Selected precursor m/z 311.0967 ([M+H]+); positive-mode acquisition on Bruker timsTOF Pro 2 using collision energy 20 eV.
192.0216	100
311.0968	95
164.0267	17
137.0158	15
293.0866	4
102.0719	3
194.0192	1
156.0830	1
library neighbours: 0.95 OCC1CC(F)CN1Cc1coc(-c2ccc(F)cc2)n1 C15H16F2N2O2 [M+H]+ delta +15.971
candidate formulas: C15H16ClFN2O2 (+3.2 ppm), C14H19N2O2PS (-3.4 ppm), C18H15ClN2O (+6.9 ppm), C8H13ClF2N8O (+8.2 ppm), C20H16ClF (-9.8 ppm); 60 CHNOPSFCl formulas within 10 ppm
formula: C15H16ClFN2O2
smiles: OCC1CC(F)CN1Cc1coc(-c2cccc(Cl)c2)n1
